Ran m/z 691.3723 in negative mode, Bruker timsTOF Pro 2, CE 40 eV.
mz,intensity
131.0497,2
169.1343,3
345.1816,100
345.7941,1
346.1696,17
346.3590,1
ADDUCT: [2M-H]-
NEUTRAL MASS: 346.1893
FORMULA: C19H26N2O4
FRAGMENTS: 345.1816 C19H25N2O4-; 169.1343 C9H17N2O-
SMILES: CC(C)(C)C(=O)N1CCN(C(=O)CCc2ccccc2C(=O)O)CC1
NAME: 2-{3-[4-(2,2-dimethylpropanoyl)piperazin-1-yl]-3-oxopropyl}benzoic acid
